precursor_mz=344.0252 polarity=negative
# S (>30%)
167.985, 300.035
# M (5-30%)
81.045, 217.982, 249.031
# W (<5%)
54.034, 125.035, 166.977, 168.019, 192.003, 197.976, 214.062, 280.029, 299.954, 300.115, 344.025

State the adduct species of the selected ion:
[M-H]-
Formula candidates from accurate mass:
C13H10ClF2N3O4 (-0.9 ppm), C17H13ClNO3P (+0.9 ppm), C9H11F3N3O6P (-3.7 ppm); 53 CHNOPSFCl formulas within 5 ppm
Give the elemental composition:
C13H10ClF2N3O4
Report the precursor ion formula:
C13H9ClF2N3O4-
What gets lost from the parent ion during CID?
CO2 (carbon dioxide) to 300.035
Functional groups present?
carboxylic acid, amide, benzene ring, pyrazole, aryl chloride
Canonical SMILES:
Cn1ncc(C(=O)O)c1C(=O)Nc1ccc(OC(F)F)c(Cl)c1
Which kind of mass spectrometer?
Orbitrap ID-X
Energy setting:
NCE 30%
